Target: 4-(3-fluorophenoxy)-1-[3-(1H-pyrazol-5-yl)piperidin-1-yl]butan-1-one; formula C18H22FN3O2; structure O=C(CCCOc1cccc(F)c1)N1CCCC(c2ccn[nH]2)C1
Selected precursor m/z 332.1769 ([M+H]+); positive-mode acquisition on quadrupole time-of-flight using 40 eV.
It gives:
low abundance (below 5%) | 86.060 / 98.060 / 107.061 / 121.076 / 125.041 / 133.077
less abundant (5-30%) | 69.034 / 70.065 / 81.045 / 83.060 / 123.092 / 150.103 / 161.071 / 178.098
abundant (above 30% of base peak) | 135.092 / 152.119 / 220.145
CCS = 167.9
